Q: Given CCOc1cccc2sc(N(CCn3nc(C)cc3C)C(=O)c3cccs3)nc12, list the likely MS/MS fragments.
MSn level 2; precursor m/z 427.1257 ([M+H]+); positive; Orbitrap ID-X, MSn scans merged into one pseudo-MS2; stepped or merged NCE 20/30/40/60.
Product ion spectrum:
82.9950 127
110.0059 25
110.9898 999
123.0916 69
136.0216 20
191.0274 74
192.0352 30
193.0431 55
221.0744 156
331.0569 351
427.1253 96
